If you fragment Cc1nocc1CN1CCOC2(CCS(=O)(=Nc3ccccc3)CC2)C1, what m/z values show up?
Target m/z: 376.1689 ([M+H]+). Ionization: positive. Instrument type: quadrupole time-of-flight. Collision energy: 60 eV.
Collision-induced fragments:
peak_mz: 65.0393 68.0502 77.0395 78.0474 82.0655 91.0538 92.0502 96.0450 98.0610 108.0446 108.0819 112.0763 113.0427 126.0918 128.0533 172.0795
Height: 184 236 43 48 33 45 999 262 37 61 28 46 53 36 55 170
label: [C5H5+] [C4H6N+] [C6H5+] [C6H6+] [C5H8N+] [C7H7+] [C6H6N+] [C5H6NO+] [C5H8NO+] [C6H6NO+] [C7H10N+] [C6H10NO+] - [C7H12NO+] [C6H10NS+] [C8H14NOS+]
